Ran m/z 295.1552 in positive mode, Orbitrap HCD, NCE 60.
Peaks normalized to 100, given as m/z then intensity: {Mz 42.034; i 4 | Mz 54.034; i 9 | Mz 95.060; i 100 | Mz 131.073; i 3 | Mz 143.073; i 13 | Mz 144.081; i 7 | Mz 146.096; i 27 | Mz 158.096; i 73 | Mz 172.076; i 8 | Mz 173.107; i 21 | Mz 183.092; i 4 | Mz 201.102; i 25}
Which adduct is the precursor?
[M+H]+
Neutral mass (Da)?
294.1481
Formula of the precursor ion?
C17H19N4O+
Peak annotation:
201.102 C12H13N2O+; 173.107 C11H13N2+; 158.096 C11H12N+; 146.096 C10H12N+; 95.060 C5H7N2+
Assign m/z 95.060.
C5H7N2+
What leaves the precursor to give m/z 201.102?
C5H6N2
Proposed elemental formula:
C17H18N4O
Structure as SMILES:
Cc1[nH]cnc1CN1CCc2c(c3ccccc3n2C)C1=O
Q: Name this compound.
alosetron
